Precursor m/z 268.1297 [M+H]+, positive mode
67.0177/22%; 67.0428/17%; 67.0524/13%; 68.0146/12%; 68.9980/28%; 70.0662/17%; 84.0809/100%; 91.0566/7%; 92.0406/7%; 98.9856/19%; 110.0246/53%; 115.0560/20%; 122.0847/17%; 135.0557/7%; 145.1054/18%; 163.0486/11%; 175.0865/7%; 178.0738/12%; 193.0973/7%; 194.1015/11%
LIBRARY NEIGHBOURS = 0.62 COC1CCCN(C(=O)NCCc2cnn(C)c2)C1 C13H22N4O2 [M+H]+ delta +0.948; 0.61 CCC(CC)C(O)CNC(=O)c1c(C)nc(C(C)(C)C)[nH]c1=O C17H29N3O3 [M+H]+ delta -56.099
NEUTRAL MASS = 267.1219
CANDIDATE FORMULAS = C12H17N3O4 (+1.9 ppm), C11H22ClNO4 (-4.9 ppm), C10H14FN7O (-7.3 ppm), C12H20ClF2NO (+8.5 ppm); 16 CHNOPSFCl formulas within 10 ppm
FORMULA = C12H17N3O4
FRAGMENTS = 178.0738 C9H10N2O2+; 122.0847 C7H10N2+; 68.9980 C3HO2+
SMILES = CC(C)(C)c1nc(C)c(C(=O)NCC(=O)O)c(=O)[nH]1
INSTRUMENT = Bruker timsTOF Pro 2
COLLISION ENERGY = 60 eV
CCS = 163.9
